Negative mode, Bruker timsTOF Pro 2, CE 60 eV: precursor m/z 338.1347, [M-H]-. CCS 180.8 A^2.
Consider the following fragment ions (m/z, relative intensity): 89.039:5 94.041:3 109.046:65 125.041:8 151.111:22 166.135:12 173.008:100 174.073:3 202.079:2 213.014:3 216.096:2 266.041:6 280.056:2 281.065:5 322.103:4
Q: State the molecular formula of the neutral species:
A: C16H22FN3O2S
Q: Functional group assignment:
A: sulfonamide, benzene ring, pyrazole, aryl fluoride
Q: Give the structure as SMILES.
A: Cc1cc(F)cc(S(=O)(=O)Nc2cc(CC(C)(C)C)nn2C)c1
